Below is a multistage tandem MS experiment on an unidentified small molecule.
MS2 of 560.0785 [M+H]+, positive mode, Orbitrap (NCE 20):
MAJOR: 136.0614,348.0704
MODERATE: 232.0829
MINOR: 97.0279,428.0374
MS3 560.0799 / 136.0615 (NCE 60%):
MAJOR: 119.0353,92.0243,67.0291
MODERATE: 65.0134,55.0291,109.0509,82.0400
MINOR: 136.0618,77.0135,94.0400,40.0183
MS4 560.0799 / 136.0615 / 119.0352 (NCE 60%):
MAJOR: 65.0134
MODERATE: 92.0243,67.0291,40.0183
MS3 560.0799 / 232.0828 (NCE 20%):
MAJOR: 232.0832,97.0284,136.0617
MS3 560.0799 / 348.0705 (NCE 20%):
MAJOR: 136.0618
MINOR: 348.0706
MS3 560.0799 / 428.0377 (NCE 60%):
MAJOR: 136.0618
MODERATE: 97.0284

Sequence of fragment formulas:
C15H24N5O14P2+, minus C10H18O14P2 gives C5H6N5+, minus H3N gives C5H3N4+
C15H24N5O14P2+, minus C5H14O12P2 gives C10H10N5O2+
C15H24N5O14P2+, minus C5H9O7P gives C10H15N5O7P+
C15H24N5O14P2+, minus C5H8O4 gives C10H16N5O10P2+
formula	C15H23N5O14P2
class	Nucleosides, nucleotides, and analogues > Purine nucleotides > Purine ribonucleotides
np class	Carbohydrates > Nucleosides > Purine nucleos(t)ides
smiles	Nc1ncnc2c1ncn2C1OC(COP(=O)(O)OP(=O)(O)OCC(O)C(O)C(O)C=O)C(O)C1O
name	Adenosine 5'-diphosphoribose
reported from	Phaseolus vulgaris
